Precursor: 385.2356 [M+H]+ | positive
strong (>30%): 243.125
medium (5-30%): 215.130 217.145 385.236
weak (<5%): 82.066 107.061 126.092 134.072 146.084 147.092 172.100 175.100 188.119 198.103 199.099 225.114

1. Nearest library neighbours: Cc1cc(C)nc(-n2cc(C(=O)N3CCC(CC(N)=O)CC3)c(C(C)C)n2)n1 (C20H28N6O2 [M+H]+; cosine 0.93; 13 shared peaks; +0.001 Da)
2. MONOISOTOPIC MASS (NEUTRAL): 384.2274
3. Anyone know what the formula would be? C20H28N6O2
4. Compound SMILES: Cc1cc(C)nc(-n2cc(C(=O)N3CCCC(CC(N)=O)C3)c(C(C)C)n2)n1
5. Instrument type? Bruker timsTOF Pro 2
6. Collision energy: 20/40/60 eV combined
7. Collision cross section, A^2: 196.1
